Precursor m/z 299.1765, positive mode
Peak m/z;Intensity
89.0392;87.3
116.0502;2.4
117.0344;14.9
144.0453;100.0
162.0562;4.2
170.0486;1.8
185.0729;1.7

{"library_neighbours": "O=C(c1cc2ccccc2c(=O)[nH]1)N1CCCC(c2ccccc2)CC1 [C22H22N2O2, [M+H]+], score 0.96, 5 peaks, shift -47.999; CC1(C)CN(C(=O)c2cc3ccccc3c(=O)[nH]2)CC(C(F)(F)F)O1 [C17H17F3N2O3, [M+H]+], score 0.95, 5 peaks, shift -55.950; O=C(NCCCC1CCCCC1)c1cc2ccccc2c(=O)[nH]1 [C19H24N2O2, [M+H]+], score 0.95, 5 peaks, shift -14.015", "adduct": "[M+H]+", "formula": "C18H22N2O2", "fragments": "144.0453 C9H6NO+", "smiles": "CC1CCCCC1N(C)C(=O)c1cc2ccccc2c(=O)[nH]1", "instrument": "Bruker timsTOF Pro 2", "collision_energy": "60 eV"}
